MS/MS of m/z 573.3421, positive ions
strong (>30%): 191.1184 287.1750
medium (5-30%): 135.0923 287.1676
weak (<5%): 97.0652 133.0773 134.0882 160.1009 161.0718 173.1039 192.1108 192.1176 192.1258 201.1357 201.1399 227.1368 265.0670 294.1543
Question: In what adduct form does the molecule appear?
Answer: [2M+H]+
Question: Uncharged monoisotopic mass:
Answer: 286.1681
Question: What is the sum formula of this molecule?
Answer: C17H22N2O2
Question: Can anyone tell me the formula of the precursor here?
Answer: C34H45N4O4+
Question: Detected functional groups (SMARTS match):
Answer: amide; lactam; benzene ring
Question: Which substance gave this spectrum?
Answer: 5-(3-cyclopropylpropanoyl)-1,3-dimethyl-2,3,4,5-tetrahydro-1H-1,5-benzodiazepin-2-one
Question: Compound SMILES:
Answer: CC1CN(C(=O)CCC2CC2)c2ccccc2N(C)C1=O
Question: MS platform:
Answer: Bruker timsTOF Pro 2
Question: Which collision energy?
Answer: stepped 20/40/60 eV
Question: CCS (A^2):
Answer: 237.1
